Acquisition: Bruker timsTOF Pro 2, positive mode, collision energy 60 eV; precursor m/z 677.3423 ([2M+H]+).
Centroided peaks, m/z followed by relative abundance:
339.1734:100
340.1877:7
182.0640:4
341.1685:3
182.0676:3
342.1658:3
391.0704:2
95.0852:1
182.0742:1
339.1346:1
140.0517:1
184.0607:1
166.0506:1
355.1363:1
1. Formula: C17H26N2O3S
2. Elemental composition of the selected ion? C34H53N4O6S2+
3. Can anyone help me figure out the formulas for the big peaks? 339.1734 C17H27N2O3S+; 182.0640 C9H12NOS+
4. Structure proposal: Cc1nc(CC(C)C)c(C(=O)N2CCC(CCC(=O)O)CC2)s1
